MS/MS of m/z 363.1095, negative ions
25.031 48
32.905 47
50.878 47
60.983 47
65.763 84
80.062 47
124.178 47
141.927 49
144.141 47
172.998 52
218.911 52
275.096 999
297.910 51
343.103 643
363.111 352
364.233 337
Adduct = [M-H]-
Candidate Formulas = C16H20ClF3N2O2 (+0.6 ppm), C15H20F3N2O3P (+1.1 ppm), C15H23F2N2O2PS (-5.0 ppm), C15H26ClN2O2PS (+7.3 ppm), C19H17ClN6 (-9.7 ppm); 113 CHNOPSFCl formulas within 10 ppm
Formula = C16H20ClF3N2O2
Fragments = 343.103 C16H18ClF2N2O2-; 275.096 C15H16ClN2O-; 80.062 C6H8-
Rdbe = 6
Smiles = Clc1ccc(C(NC(=O)N2CC(C)C(C)(CO)C2)C(F)(F)F)cc1
Instrument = Bruker timsTOF Pro 2
Collision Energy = stepped 20/40/60 eV
Ccs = 202.2
